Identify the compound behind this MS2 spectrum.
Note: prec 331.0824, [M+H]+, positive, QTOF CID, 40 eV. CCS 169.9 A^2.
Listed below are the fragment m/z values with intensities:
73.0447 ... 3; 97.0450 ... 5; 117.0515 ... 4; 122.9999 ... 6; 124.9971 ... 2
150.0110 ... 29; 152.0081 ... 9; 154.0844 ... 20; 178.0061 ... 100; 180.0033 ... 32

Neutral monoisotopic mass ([M+H]+): 331.0824 - 1.0073 = 330.0751 Da
Taking C15H14ClF3N2O from the 84 candidates at 10 ppm (+1.4 ppm error, RDBE 8).
Sub-formulas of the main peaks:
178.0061 C9H5ClNO+, loss of C6H10F3N
154.0844 C6H11F3N+, loss of C9H4ClNO
150.0110 C8H5ClN+, loss of C7H10F3NO
117.0515 C6H7F2+, loss of C9H8ClFN2O
97.0450 C6H6F+, loss of C9H9ClF2N2O
Substructures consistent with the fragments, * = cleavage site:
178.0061 *C(=O)c1[nH]c2ccccc2c1Cl
154.0844 *N1CC(CCC(F)(F)F)C1
150.0110 *c1[nH]c2ccccc2c1Cl
Identified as O=C(c1[nH]c2ccccc2c1Cl)N1CC(CCC(F)(F)F)C1 (molecular formula C15H14ClF3N2O).
